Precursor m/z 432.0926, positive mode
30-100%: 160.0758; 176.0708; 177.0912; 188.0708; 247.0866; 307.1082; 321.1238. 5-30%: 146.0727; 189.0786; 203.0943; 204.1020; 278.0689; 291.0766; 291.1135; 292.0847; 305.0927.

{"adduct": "[M+H]+", "formula": "C20H22BrN3O3", "groups": "methoxy; urea; benzene ring; aryl bromide", "smiles": "N1=C(c2ccc(Br)cc2)c2cc(OC)c(OC)cc2CC(C)N1C(=O)NC", "instrument": "Orbitrap ID-X", "collision_energy": "NCE 60%"}
